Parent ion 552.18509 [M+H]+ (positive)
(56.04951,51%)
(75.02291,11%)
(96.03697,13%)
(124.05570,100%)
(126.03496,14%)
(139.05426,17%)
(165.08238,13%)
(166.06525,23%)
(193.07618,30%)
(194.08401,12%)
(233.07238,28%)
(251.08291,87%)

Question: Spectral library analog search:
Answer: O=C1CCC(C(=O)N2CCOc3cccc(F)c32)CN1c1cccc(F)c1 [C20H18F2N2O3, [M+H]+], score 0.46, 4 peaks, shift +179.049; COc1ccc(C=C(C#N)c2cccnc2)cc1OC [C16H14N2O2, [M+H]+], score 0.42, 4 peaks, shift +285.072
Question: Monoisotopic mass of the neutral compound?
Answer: 551.1769
Question: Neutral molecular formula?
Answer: C31H23F2N5O3
Question: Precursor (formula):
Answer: C31H24F2N5O3+
Question: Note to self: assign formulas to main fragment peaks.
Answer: 233.07238 C12H10FN2O2+; 193.07618 C13H9N2+; 126.03496 C6H5FNO+
Question: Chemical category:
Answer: Benzenoids > Benzene and substituted derivatives > Anilides
Question: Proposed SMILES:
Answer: Cc1c(C(=O)Nc2ccc(Oc3ccnc4[nH]cc(-c5ccccc5)c34)c(F)c2)c(=O)n(-c2ccc(F)cc2)n1C
Question: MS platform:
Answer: Orbitrap ID-X, MSn scans merged into one pseudo-MS2
Question: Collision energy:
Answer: merged NCE 20/40/45/60
